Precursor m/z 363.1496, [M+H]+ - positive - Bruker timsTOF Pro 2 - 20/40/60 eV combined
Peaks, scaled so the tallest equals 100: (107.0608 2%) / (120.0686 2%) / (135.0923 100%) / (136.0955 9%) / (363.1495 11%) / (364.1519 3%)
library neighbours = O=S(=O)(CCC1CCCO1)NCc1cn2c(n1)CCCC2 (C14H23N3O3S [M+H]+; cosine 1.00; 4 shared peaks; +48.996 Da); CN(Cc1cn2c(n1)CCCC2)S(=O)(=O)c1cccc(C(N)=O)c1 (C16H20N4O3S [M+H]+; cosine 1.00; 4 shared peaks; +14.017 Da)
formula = C17H22N4O3S
rdbe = 9
groups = amide, sulfonamide, benzene ring, imidazole
smiles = C1CCc2nc(CN(C)S(=O)(=O)c3ccc(C(=O)NC)cc3)cn2C1
